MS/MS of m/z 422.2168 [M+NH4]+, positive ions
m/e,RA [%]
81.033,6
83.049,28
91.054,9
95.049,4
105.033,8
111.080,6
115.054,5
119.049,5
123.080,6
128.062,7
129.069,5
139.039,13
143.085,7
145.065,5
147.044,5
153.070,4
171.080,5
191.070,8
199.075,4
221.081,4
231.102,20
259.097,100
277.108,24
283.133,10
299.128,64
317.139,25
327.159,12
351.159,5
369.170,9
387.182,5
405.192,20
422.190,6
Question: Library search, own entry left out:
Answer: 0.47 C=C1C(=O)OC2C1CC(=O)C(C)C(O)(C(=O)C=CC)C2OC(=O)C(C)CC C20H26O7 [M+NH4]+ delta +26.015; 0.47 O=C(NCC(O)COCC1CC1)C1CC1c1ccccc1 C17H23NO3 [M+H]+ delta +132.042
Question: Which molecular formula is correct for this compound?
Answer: C22H28O7
Question: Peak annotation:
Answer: 405.192 C22H29O7+; 317.139 C18H21O5+; 299.128 C18H19O4+; 277.108 C15H17O5+; 259.097 C15H15O4+; 231.102 C14H15O3+; 139.039 C7H7O3+; 83.049 C5H7O+
Question: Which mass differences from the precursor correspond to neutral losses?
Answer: H3N (ammonia from the adduct) to 405.192
Question: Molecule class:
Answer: Furofurans
Question: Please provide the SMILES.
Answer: COc1cc(=O)oc(C=CC=CC=CC2OC3OC(C)C(C)(O)C3(C)C2O)c1C
Question: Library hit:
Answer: Asteltoxin C
Question: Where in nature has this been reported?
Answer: Pochonia bulbillosa
Question: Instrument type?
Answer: Orbitrap ID-X
Question: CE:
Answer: stepped or merged NCE 15/20/60
